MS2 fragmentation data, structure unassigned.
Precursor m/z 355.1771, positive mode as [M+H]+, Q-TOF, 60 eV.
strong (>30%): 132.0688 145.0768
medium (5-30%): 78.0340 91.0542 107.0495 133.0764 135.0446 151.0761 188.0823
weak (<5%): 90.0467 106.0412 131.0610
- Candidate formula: C19H22N4O3
- Any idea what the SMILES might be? COc1ccc(CNC(=O)NCCc2cn3ccccc3n2)cc1OC
